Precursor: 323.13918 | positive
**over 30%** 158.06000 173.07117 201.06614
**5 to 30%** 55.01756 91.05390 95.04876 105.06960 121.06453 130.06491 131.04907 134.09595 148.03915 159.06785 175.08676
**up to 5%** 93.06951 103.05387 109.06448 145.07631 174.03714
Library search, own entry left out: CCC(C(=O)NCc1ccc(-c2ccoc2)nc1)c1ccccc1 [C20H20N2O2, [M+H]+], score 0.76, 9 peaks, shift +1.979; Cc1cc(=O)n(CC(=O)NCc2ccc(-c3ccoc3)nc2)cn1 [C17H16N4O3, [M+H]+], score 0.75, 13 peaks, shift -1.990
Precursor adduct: [M+H]+
What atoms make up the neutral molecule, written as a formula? C19H18N2O3
Structure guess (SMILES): COc1ccccc1CC(=O)NCc1ccc(-c2ccco2)nc1
Instrument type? Orbitrap ID-X
Energy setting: NCE 60%
